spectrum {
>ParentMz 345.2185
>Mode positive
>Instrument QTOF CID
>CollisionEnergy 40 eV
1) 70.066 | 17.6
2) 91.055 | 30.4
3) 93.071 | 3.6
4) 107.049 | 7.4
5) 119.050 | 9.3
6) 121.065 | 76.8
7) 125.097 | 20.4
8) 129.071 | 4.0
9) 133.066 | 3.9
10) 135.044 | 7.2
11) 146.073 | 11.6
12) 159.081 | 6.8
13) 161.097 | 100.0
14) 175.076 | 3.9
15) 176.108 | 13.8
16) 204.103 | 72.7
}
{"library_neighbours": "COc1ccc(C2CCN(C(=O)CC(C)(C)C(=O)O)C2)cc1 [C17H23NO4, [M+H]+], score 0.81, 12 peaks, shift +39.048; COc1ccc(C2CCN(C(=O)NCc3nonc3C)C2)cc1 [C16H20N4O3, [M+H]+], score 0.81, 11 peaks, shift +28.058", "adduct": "[M+H]+", "candidate_formulas": "C20H28N2O3 (+3.6 ppm), C20H28F4 (-4.3 ppm), C17H32N2O3S (-6.2 ppm); 26 CHNOPSFCl formulas within 10 ppm", "formula": "C20H28N2O3", "precursor_ion": "C20H29N2O3+", "fragments": "204.103 C12H14NO2+, 161.097 C11H13O+, 121.065 C8H9O+", "smiles": "C=C(C)C1OCCC1CNC(=O)N1CCCC1c1ccccc1OC"}
